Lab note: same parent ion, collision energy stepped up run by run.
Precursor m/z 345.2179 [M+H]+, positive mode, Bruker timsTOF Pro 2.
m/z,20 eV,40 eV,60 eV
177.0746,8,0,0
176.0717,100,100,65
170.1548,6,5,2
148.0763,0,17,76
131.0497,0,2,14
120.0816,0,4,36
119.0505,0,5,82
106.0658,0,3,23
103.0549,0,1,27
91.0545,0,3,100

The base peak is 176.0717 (C10H10NO2+) when the collision energy is low and 91.0545 (C7H7+) when it is high.
Question: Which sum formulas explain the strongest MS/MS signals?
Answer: 176.0717 C10H10NO2+, 148.0763 C9H10NO+, 131.0497 C9H7O+, 120.0816 C8H10N+, 119.0505 C8H7O+, 106.0658 C7H8N+, 103.0549 C8H7+, 91.0545 C7H7+
Question: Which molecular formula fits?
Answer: C20H28N2O3
Question: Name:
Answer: 2-(4,4-dimethylcyclohexyl)-N-[1-(3-oxo-3,4-dihydro-2H-1,4-benzoxazin-6-yl)ethyl]acetamide
Question: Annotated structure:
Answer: CC(NC(=O)CC1CCC(C)(C)CC1)c1ccc2c(c1)NC(=O)CO2
